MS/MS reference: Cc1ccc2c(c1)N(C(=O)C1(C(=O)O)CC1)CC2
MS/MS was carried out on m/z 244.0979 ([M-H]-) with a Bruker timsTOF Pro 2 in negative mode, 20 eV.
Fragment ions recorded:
strong (>30%): 132.0823 [C9H10N-]
medium (5-30%): 130.0671 [C9H8N-] 198.0920 [C13H12NO-] 200.1068 [C13H14NO-]
